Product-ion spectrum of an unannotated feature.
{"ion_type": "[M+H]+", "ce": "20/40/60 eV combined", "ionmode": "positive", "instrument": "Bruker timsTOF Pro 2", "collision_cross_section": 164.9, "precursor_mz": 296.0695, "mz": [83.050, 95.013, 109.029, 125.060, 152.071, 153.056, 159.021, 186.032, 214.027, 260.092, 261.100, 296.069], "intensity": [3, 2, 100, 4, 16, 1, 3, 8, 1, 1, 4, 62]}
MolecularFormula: C14H14ClNO4
Q: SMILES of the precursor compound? C(=O)(Nc1cc(OC)c(OC)cc1Cl)c1ccoc1C
